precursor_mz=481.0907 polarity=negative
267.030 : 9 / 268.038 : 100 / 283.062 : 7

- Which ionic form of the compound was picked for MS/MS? [M+Cl]-
- Possible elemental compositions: C22H22O10 (0.0 ppm), C18H33Cl2O4PS (-0.3 ppm), C19H14N10O4 (+3.0 ppm), C14H20FN8O6P (-3.2 ppm), C17H22ClF2N6O2P (+3.3 ppm); 154 CHNOPSFCl formulas within 5 ppm
- Molecular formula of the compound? C22H22O10
- Ontology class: Phenylpropanoids and polyketides > Flavonoids
- Give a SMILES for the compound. COc1c(OC2OC(CO)C(O)C(O)C2O)cc2oc(-c3ccccc3)cc(=O)c2c1O
- Name: Oroxylin 7-O-glucoside
- MS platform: Orbitrap ID-X
- Collision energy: NCE 60
